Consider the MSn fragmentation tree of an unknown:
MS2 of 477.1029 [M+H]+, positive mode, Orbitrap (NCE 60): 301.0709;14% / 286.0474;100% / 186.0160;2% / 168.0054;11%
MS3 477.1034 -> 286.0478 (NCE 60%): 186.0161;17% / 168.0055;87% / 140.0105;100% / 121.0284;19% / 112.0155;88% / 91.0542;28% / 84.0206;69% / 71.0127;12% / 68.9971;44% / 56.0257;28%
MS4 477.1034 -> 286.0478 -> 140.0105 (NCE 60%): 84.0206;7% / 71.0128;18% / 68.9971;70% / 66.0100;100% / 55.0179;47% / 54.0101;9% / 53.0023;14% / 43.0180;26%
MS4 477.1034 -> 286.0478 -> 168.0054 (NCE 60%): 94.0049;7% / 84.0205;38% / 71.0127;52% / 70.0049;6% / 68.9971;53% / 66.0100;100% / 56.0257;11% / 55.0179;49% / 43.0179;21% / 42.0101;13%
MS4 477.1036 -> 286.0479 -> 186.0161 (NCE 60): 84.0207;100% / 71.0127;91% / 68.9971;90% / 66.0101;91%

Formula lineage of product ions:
C22H21O12+ -(C7H11O6)-> C15H10O6+ -(C9H6O2)-> C6H4O4+
Q: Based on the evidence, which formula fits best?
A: C22H20O12
Q: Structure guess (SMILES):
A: COc1c(OC2OC(C(=O)O)C(O)C(O)C2O)cc2oc(-c3ccccc3O)cc(=O)c2c1O
